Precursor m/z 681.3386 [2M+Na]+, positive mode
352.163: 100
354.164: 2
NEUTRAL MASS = 329.1739
FORMULA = C18H23N3O3
FRAGMENTS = 352.163 C18H23N3NaO3+
INSTRUMENT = Bruker timsTOF Pro 2
COLLISION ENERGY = 40 eV
CCS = 269.9
